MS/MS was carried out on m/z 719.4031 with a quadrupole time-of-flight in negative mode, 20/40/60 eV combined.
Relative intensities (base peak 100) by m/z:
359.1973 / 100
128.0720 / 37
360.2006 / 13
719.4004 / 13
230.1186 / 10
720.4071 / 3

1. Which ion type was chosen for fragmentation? [2M-H]-
2. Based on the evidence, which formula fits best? C20H28N2O4
3. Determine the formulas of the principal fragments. 359.1973 C20H27N2O4-; 230.1186 C14H16NO2-; 128.0720 C6H10NO2-
4. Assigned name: 1-{2-[4-(3,3-dimethylbutanamido)phenyl]acetyl}piperidine-3-carboxylic acid
5. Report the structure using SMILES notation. CC(C)(C)CC(=O)Nc1ccc(CC(=O)N2CCCC(C(=O)O)C2)cc1
